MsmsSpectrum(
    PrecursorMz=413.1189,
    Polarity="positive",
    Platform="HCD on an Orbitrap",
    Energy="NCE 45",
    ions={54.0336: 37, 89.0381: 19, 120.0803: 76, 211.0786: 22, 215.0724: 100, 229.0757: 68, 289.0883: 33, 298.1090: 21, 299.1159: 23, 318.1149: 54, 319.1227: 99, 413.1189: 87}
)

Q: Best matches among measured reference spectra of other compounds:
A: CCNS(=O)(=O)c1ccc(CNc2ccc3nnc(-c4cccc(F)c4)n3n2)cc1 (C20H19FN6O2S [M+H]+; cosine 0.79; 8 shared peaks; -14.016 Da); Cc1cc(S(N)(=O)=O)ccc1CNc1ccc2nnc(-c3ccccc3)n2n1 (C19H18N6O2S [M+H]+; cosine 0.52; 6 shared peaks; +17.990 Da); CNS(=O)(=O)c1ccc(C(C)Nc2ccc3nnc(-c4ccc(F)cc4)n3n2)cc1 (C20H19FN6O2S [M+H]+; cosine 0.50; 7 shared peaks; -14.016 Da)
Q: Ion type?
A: [M+H]+
Q: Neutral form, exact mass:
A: 412.1118
Q: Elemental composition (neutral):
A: C19H17FN6O2S
Q: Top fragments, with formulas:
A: 319.1227 C18H14FN5+, 318.1149 C18H13FN5+, 299.1159 C18H13N5+, 298.1090 C18H12N5+, 215.0724 C11H8FN4+, 89.0381 C7H5+
Q: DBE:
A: 14
Q: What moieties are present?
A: sulfonamide, benzene ring, aryl fluoride
Q: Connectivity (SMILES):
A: CNS(=O)(=O)c1ccc(CNc2ccc3nnc(-c4ccccc4F)n3n2)cc1
